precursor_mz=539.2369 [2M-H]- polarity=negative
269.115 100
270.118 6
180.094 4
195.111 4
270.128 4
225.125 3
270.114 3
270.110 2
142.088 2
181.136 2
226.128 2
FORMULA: C12H18N2O5
SMILES: C1CN(C(=O)C2COC(=O)N2C)CCC1(C)C(=O)O
INSTRUMENT: Bruker timsTOF Pro 2
COLLISION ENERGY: 20/40/60 eV combined
CCS: 231.5
